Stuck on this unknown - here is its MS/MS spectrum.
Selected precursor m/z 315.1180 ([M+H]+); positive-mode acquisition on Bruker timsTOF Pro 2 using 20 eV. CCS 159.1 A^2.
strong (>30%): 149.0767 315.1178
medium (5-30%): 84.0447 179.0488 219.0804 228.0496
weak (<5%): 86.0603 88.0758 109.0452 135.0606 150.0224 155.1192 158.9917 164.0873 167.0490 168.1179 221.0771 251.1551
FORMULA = C14H19FN2O3S
SMILES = S(=O)(=O)(N1CCOCC1)N1CCCC1c1ccc(F)cc1
